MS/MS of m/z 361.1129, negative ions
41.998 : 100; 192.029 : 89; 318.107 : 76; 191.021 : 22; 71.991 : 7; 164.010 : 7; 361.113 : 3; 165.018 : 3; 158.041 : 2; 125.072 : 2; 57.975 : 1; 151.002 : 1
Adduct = [M-H]-
Neutral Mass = 362.1213
Candidate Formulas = C10H27N4O4PS2 (-2.6 ppm), C17H19FN4O2S (-3.0 ppm), C18H23N2O2PS (-4.4 ppm); 56 CHNOPSFCl formulas within 5 ppm
Formula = C17H19FN4O2S
Diagnostic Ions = 41.998 = cyanate
Smiles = NC(=O)Nc1cc(-c2cccc(F)c2)sc1C(=O)NC1CCCNC1
Instrument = Orbitrap ID-X, MSn scans merged into one pseudo-MS2
Collision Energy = NCE 15/20/40/60 merged
